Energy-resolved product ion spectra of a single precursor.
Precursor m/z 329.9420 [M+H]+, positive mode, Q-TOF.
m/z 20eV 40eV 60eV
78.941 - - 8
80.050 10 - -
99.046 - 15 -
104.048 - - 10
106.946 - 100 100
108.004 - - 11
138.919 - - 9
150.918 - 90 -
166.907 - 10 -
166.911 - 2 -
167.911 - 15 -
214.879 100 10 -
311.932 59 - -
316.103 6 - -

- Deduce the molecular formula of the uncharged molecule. C9H9Cl2NO4S2
- Structure, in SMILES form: O=C(O)C1CC(NS(=O)(=O)c2cc(Cl)sc2Cl)C1
